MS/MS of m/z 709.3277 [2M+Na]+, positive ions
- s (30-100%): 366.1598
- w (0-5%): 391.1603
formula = C19H22FN3O2
instrument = Bruker timsTOF Pro 2
collision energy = 20/40/60 eV combined
ccs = 264.0
